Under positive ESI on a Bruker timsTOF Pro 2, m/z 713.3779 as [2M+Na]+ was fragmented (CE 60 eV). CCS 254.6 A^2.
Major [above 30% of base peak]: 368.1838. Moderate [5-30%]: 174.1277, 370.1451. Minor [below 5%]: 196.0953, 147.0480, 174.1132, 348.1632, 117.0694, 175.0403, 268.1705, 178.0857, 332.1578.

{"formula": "C20H27NO4", "fragments": "368.1838 C20H27NNaO4+; 196.0953 C8H15NNaO3+; 174.1277 C12H16N+", "smiles": "COCC1(C(=O)O)CCCN(C(=O)CC2CC(c3ccccc3)C2)C1"}
